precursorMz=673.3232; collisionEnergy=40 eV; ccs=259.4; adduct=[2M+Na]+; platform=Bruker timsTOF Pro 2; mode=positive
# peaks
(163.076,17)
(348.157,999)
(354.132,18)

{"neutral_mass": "325.1678", "formula": "C20H23NO3", "precursor_ion": "C40H46N2NaO6+", "fragments": "348.157 C20H23NNaO3+", "name": "2-(4-methoxyphenyl)-N-(4-phenyloxan-4-yl)acetamide", "smiles": "COc1ccc(CC(=O)NC2(c3ccccc3)CCOCC2)cc1"}
